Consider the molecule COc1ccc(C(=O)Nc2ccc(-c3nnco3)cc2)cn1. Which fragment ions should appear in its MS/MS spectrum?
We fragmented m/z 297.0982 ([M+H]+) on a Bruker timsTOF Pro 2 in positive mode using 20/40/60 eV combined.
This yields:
136.0396	100 [C7H6NO2+],
297.0988	96 [C15H13N4O3+],
255.0767	22,
108.0445	16 [C6H6NO+],
95.0129	15,
254.0930	12,
121.0288	10 [C7H5O2+],
122.0240	9 [C6H4NO2+],
93.0211	6,
163.0503	5,
117.0448	5 [C7H5N2+],
80.0496	5 [C5H6N+]
CCS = 175.1
